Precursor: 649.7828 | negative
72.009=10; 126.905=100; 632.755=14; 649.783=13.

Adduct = [M-H]-
Formula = C15H12I3NO4
Fragments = 632.755 C15H8I3O4-, 126.905 I-, 72.009 C2H2NO2-
Diagnostic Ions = 126.905 = iodide
Class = Amino acids, peptides, and analogues
Np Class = Amino acids and Peptides > Small peptides
Name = liothyronine
Smiles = O(c1ccc(O)c(I)c1)c1c(I)cc(CC(N)C(=O)O)cc1I
Instrument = Orbitrap ID-X
Collision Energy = NCE 20
